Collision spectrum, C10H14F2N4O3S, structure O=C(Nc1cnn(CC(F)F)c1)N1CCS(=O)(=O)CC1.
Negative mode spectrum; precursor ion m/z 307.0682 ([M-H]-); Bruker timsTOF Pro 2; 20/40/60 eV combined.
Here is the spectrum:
63.9630[13]
81.0339[7]
108.0211[17]
125.0156[3]
134.0284[100]
146.0543[7]
152.0264[4]
172.0330[14]
189.0596[6]
215.0748[12]
243.1061[7]
307.0697[14]
